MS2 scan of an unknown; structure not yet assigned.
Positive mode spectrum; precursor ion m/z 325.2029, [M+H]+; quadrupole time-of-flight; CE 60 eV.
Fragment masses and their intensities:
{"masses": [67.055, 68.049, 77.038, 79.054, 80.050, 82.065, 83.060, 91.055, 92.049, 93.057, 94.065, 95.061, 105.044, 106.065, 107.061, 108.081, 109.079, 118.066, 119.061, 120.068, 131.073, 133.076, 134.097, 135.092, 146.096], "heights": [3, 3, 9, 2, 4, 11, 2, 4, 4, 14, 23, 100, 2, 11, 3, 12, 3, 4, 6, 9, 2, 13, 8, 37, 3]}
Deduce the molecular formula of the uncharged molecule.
C19H24N4O
What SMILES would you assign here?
CC1Cc2ccccc2N1C(=O)CN1CCCC1c1cnn(C)c1
